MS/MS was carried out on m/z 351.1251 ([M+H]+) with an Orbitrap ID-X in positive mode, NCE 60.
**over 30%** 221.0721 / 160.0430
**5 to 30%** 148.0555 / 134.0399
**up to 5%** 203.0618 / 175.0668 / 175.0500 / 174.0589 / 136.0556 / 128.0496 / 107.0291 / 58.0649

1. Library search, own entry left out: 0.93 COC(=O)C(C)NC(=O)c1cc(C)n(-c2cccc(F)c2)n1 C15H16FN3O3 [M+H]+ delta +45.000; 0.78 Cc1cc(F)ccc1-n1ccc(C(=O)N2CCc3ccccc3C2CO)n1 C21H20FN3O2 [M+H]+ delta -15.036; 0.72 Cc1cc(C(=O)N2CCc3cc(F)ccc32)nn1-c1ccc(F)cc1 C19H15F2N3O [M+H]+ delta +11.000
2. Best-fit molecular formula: C19H15FN4O2
3. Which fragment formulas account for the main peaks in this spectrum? 203.0618 C11H8FN2O+; 175.0668 C10H8FN2+; 174.0589 C10H7FN2+; 160.0430 C9H5FN2+
4. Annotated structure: Cc1cc(C(=O)Nc2ccc3c(c2)C(=O)NC3)nn1-c1ccc(F)cc1
